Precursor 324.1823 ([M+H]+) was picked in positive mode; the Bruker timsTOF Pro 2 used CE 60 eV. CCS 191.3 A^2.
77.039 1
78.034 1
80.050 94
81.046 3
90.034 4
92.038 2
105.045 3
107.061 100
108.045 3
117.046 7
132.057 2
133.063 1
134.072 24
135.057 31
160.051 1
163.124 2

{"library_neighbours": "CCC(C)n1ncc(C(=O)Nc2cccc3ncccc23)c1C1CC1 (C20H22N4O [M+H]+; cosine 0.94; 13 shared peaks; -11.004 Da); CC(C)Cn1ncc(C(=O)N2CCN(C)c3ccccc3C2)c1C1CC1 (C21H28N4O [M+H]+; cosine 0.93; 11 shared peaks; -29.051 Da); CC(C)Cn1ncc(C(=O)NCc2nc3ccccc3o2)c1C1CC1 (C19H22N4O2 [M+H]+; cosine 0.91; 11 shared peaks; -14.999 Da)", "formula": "C18H21N5O", "rdbe": "11", "smiles": "CC(C)Cn1ncc(C(=O)Nc2cccc3cn[nH]c23)c1C1CC1"}
